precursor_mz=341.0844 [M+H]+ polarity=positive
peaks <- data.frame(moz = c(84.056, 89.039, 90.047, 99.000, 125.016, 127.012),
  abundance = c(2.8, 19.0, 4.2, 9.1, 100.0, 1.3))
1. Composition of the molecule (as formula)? C14H17ClN4O2S
2. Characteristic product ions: 125.016 = chlorobenzyl
3. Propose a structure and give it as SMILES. Cc1cc(Cl)ccc1S(=O)(=O)N1CCCC1c1nncn1C
4. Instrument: Bruker timsTOF Pro 2
5. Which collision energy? 60 eV
